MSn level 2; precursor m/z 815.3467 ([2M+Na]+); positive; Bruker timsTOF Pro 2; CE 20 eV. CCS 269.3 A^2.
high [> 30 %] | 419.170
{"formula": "C21H24N4O4"}
